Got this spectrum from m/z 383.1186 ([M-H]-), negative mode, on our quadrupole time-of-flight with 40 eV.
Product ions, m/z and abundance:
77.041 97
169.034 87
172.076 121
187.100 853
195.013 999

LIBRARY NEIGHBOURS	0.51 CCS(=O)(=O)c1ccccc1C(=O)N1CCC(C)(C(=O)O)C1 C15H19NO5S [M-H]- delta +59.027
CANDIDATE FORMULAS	C19H20N4O3S (+0.7 ppm), C12H20N10OS2 (-1.1 ppm), C13H22F2N4O5S (-5.3 ppm), C18H25Cl2F3O (+6.3 ppm); 134 CHNOPSFCl formulas within 10 ppm
FORMULA	C19H20N4O3S
FRAGMENTS	195.013 C9H7O3S-; 187.100 C10H11N4-; 169.034 C8H9O2S-; 77.041 C6H5-
SMILES	CCS(=O)(=O)c1ccccc1C(=O)Nc1cccc(-c2nnc(C)n2C)c1
